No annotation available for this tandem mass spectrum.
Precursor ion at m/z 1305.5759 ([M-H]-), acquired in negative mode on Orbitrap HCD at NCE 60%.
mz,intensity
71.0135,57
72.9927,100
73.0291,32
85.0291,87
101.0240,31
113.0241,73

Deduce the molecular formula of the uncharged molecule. C61H94O30. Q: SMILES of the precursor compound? O1C(C)C(OC(C)=O)C(OC2OCC(O)(CO)C2O)C(OC2OC(C)C(O)C(OC3OC(CO)C(O)C(O)C3O)C2O)C1OC(=O)C12CCC(C)(C)CC1C1=CCC3C4(C)CC(O)C(OC5OC(C(=O)O)C(O)C(O)C5O)C(C)(C(=O)O)C4CCC3(C)C1(C)CC2. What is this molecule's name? Herniariasaponin 7.
